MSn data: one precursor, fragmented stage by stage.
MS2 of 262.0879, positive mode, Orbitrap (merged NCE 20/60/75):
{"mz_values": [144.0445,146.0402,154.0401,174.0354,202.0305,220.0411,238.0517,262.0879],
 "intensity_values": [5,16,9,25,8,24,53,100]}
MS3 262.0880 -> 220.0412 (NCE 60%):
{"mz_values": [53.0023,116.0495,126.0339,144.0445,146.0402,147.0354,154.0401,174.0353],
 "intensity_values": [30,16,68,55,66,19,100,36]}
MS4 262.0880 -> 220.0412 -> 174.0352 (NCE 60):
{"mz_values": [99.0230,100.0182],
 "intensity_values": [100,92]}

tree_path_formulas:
C14H13FNO3+ -(C3H6)-> C11H7FNO3+ -(CH2O2)-> C10H5FNO+
Adduct: [M+H]+
Formula: C14H12FNO3
Class: Quinoline carboxylic acids
Name: flumequine
Smiles: CC1CCc2cc(F)cc3c(=O)c(C(=O)O)cn1c23
